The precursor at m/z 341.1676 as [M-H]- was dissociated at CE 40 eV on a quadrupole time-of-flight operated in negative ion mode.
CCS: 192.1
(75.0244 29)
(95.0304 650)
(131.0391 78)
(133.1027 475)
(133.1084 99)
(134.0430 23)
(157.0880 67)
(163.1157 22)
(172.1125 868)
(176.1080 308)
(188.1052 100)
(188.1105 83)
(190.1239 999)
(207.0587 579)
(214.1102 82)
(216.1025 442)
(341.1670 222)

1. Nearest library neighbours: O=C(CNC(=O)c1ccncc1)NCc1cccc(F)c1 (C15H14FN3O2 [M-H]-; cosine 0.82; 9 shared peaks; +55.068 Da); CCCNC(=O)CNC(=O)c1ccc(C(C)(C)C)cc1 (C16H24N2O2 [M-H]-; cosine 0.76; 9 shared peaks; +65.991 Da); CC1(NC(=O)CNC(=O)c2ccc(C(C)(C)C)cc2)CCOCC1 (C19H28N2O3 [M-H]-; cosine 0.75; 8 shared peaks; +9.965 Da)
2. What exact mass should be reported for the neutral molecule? 342.1744
3. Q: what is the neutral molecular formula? C20H23FN2O2
4. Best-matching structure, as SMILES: CC(C)(C)c1ccc(C(=O)NCC(=O)NCc2ccc(F)cc2)cc1
